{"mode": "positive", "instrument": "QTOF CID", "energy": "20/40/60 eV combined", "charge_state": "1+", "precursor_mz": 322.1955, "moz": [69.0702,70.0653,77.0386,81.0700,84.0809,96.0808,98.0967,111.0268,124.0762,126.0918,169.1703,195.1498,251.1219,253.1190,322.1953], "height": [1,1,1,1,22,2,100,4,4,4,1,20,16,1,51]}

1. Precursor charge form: [M+H]+
2. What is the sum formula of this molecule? C17H27N3OS
3. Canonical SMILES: C(C1CCN(C(=O)NCCc2cccs2)CC1)N1CCCC1
4. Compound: 4-[(pyrrolidin-1-yl)methyl]-N-[2-(thiophen-2-yl)ethyl]piperidine-1-carboxamide
